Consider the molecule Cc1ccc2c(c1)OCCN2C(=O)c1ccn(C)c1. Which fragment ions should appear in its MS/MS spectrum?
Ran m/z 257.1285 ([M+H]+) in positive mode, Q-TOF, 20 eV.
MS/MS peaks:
108.045 100
148.076 58
176.071 29
257.129 31
